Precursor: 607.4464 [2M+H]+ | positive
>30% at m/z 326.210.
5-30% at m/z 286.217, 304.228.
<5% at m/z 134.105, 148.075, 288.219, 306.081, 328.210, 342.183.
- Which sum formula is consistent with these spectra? C19H29NO2
- Give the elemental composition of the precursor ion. C38H59N2O4+
- Structure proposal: CC(C)c1cccc(CC(=O)NCC2(O)CCCC2(C)C)c1
- Instrument: Bruker timsTOF Pro 2
- Energy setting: 20/40/60 eV combined
- CCS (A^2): 254.6
